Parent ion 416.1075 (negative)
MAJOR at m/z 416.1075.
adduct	[M-H]-
candidate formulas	C23H19N3O3S (+0.2 ppm), C11H19F3N7O5P (+2.5 ppm), C23H22ClF2NS (+4.4 ppm), C19H18F2N5O2P (-4.4 ppm); 100 CHNOPSFCl formulas within 5 ppm
formula	C23H19N3O3S
groups	amide, methoxy, benzene ring, thiophene
smiles	COc1ccc(-c2c(NC(=O)c3cccs3)n(-c3ccccc3)nc(C)c2=O)cc1
instrument	Orbitrap ID-X
collision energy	NCE 20
